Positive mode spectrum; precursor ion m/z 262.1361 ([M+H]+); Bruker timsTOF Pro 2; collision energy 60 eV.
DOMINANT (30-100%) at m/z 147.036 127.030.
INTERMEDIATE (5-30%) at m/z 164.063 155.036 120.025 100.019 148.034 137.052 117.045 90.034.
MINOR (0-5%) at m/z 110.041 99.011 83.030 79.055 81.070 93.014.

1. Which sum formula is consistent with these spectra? C14H16FN3O
2. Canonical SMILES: OCC1(Nc2ncnc3cccc(F)c23)CCCC1
